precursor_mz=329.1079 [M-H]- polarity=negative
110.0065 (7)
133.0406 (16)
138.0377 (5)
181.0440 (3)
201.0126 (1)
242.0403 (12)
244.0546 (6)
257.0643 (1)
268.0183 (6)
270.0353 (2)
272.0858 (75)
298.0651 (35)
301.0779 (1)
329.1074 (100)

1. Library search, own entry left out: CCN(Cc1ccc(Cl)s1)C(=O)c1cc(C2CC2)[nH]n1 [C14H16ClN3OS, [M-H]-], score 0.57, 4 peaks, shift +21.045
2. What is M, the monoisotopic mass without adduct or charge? 330.1150
3. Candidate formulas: C16H18N4O2S (+0.4 ppm), C18H19ClN2O2 (+5.1 ppm), C9H15FN10OS (+5.1 ppm), C10H20F2N4O4S (-6.5 ppm), C15H23Cl2F3 (+6.9 ppm); 63 CHNOPSFCl formulas within 10 ppm
4. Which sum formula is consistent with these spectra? C16H18N4O2S
5. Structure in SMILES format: CCSc1ccc(C(=O)Nc2cccc(NC(=O)NC)c2)cn1
6. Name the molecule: 6-(ethylsulfanyl)-N-{3-[(methylcarbamoyl)amino]phenyl}pyridine-3-carboxamide
7. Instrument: Bruker timsTOF Pro 2
8. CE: 20/40/60 eV combined
9. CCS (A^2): 195.9
